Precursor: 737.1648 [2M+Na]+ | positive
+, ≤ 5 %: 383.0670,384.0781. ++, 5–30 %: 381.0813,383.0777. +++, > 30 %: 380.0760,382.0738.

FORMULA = C18H16ClN3O3
INSTRUMENT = Bruker timsTOF Pro 2
COLLISION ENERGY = 40 eV
CCS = 262.6
